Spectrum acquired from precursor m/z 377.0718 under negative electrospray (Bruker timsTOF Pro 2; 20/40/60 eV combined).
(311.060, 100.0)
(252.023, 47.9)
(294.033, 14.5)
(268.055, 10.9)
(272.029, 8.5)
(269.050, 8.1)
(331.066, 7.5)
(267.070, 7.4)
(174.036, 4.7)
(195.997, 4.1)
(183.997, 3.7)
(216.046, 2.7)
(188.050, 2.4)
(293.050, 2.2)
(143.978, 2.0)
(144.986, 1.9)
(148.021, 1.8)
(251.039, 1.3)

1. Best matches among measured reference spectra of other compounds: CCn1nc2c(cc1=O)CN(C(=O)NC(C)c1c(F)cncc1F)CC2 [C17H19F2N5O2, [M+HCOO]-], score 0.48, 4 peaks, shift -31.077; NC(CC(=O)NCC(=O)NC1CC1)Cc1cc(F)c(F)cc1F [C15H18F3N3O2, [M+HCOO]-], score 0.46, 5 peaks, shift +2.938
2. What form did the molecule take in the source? [M+HCOO]-
3. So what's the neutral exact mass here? 332.0739
4. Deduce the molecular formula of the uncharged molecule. C14H15ClF2N2O3
5. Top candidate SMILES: NC(=O)CC1(O)CCCN(C(=O)c2ccc(F)c(Cl)c2F)C1
6. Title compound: 2-[1-(3-chloro-2,4-difluorobenzoyl)-3-hydroxypiperidin-3-yl]acetamide
